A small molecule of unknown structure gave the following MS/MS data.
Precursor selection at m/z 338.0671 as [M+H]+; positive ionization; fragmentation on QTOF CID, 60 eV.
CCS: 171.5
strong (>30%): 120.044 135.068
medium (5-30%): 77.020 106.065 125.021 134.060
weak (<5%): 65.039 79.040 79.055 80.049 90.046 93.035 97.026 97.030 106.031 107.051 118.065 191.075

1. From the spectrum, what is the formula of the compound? C13H14F3NO4S
2. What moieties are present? amide, sulfone, benzene ring, trifluoromethyl
3. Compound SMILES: CS(=O)(=O)c1ccc2c(c1)N(C(=O)CCC(F)(F)F)CCO2
